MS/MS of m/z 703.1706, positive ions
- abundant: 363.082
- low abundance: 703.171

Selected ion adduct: [2M+Na]+
Neutral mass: 340.0915
Q: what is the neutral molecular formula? C15H20N2O3S2
Instrument: Bruker timsTOF Pro 2
CE: 20 eV
Collision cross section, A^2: 251.7
